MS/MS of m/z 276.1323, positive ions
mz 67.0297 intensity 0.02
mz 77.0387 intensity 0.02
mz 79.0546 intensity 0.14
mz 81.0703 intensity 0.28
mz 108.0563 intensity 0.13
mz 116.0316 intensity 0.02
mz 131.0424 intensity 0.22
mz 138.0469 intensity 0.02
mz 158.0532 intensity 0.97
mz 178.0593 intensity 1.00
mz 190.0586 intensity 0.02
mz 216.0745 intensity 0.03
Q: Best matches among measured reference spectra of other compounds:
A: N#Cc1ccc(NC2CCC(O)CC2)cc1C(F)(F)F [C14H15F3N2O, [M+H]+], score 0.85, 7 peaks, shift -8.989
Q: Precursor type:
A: [M+H]+
Q: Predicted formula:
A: C12H16F3N3O
Q: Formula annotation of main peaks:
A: 216.0745 C9H9F3N3+, 178.0593 C6H7F3N3+, 81.0703 C6H9+, 79.0546 C6H7+
Q: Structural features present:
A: alcohol; pyrimidine; trifluoromethyl
Q: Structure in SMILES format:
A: Cc1cc(C(F)(F)F)nc(NC2CCC(O)CC2)n1
Q: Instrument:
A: Bruker timsTOF Pro 2
Q: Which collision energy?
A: 40 eV
Q: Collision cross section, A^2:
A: 163.9
